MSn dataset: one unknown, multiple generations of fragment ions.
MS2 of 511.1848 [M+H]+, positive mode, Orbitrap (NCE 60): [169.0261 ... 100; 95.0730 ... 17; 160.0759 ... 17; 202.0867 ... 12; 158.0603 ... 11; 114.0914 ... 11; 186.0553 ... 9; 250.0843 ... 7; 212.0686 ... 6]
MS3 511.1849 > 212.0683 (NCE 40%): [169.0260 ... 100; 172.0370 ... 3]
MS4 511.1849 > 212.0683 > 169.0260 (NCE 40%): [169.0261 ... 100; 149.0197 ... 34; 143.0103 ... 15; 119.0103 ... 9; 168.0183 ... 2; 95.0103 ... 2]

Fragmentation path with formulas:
C28H26F3N2O4+ -(C17H17NO4)-> C11H9F3N+ -(C2H5N)-> C9H4F3+
FORMULA	C28H25F3N2O4
SMILES	COc1ccc2nccc(C(=O)CCC3CCN(CC#Cc4cc(F)cc(F)c4F)CC3C(=O)O)c2c1
